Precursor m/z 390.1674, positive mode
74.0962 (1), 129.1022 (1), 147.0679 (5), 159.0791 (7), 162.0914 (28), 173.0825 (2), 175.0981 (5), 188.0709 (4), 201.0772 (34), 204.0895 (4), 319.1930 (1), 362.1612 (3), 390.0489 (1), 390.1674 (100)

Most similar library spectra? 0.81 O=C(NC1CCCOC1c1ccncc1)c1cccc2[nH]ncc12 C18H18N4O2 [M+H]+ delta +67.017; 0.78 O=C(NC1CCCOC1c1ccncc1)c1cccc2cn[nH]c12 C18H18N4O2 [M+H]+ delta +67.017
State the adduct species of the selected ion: [M+H]+
What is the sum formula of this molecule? C20H19N7O2
Enter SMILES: COc1ccc(-n2nnc(C(=O)NCc3ccnc(-n4ccnc4)c3)c2C)cc1
Instrument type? Orbitrap ID-X
CE: NCE 20
